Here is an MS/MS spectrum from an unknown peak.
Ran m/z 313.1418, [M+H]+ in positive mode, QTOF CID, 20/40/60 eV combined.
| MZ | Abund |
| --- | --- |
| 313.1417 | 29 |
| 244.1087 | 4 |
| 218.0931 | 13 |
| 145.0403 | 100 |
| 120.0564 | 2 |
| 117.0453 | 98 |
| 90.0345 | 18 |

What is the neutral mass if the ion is [M+H]+? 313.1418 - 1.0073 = 312.1345 Da.
10 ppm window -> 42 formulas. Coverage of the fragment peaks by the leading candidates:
C12H17FN6O3 -0.3 ppm, 100%
C15H16N6O2 +3.4 ppm, 100%
C10H17ClN10 +6.1 ppm, 100%
On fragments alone C15H16N6O2 and C10H17ClN10 are a draw. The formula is C15H16N6O2 (+3.4 ppm, RDBE 11).
Taking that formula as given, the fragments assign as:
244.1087 C13H14N3O2+, loss of C2H3N3
218.0931 C11H12N3O2+, loss of C4H5N3
145.0403 C8H5N2O+, loss of C7H12N4O
117.0453 C7H5N2+, loss of C8H12N4O2
90.0345 C6H4N+, loss of C9H13N5O2
Conclusion: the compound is COC1CC(c2ncn[nH]2)N(C(=O)c2cc3cccn3cn2)C1, formula C15H16N6O2.
